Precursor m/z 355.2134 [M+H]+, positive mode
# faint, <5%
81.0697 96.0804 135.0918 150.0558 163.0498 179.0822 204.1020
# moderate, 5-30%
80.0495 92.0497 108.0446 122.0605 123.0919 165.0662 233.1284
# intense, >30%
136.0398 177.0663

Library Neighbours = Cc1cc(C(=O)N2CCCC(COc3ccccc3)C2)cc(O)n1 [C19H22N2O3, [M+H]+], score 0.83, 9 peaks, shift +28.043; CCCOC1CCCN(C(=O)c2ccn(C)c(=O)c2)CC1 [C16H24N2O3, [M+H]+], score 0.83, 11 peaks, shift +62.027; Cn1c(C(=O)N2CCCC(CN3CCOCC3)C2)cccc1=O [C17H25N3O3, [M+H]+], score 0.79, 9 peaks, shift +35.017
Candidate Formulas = C20H26N4O2 (+1.5 ppm), C15H26F4N4O (+5.2 ppm), C17H27F5N2 (-9.4 ppm); 41 CHNOPSFCl formulas within 10 ppm
Formula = C20H26N4O2
Precursor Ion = C20H27N4O2+
Smiles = N(C)(Cc1ccccn1)C1CCCN(C(=O)c2cc(C)nc(O)c2)CC1
Instrument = Bruker timsTOF Pro 2
Collision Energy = 40 eV
Ccs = 183.5
